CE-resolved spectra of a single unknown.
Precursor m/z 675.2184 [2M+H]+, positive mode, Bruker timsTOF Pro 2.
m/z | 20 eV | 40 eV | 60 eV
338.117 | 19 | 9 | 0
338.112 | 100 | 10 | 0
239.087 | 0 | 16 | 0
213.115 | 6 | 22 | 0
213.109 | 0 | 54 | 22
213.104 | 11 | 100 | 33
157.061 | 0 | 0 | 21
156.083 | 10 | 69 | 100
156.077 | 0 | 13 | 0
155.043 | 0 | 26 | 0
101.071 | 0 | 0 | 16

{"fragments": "338.112 C13H16F4N3O3+, 213.104 C10H14FN2O2+, 157.061 C6H9N2O3+, 155.043 C4H6F3N2O+, 101.071 C4H9N2O+", "formula": "C13H15F4N3O3", "smiles": "FC(F)(F)CNC(=O)CNC(=O)NCCOc1ccc(F)cc1", "name": "2-({[2-(4-fluorophenoxy)ethyl]carbamoyl}amino)-N-(2,2,2-trifluoroethyl)acetamide"}
